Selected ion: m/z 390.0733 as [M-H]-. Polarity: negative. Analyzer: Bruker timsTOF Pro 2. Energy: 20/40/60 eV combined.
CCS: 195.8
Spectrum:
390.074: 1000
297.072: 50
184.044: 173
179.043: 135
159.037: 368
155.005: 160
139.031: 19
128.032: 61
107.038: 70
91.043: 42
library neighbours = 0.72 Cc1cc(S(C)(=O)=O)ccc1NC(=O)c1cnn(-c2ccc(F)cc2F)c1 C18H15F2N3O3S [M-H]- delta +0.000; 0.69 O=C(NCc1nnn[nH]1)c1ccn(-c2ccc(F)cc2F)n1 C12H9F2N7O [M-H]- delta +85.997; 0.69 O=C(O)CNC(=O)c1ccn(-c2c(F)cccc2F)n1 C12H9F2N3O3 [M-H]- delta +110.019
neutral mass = 391.0802
formula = C18H15F2N3O3S
fragments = 184.044 C8H10NO2S-, 179.043 C9H5F2N2-, 91.043 C6H5N-
smiles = CCS(=O)(=O)c1ccc(NC(=O)c2cnn(-c3ccc(F)cc3F)c2)cc1
name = 1-(2,4-difluorophenyl)-N-[4-(ethanesulfonyl)phenyl]-1H-pyrazole-4-carboxamide
